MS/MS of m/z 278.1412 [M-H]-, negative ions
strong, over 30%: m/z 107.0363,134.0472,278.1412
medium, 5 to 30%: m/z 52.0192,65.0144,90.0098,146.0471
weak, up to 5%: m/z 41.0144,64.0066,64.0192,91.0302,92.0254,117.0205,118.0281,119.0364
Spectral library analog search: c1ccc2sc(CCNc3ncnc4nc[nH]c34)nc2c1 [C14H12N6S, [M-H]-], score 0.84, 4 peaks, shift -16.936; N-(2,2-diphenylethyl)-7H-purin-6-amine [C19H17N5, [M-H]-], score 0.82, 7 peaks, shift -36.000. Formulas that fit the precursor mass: C16H17N5 (+0.3 ppm), C12H22FNO5 (+1.0 ppm), C13H26FNS2 (-2.1 ppm), C8H21N7O2S (+2.6 ppm), C13H18FN5O (-3.8 ppm); 6 CHNOPSFCl formulas within 5 ppm. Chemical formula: C16H17N5. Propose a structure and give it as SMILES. c1ccc2c(c1)CCCC2CNc1ncnc2[nH]ncc12. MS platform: Orbitrap ID-X, MSn scans merged into one pseudo-MS2. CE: merged NCE 20/40/45/60.
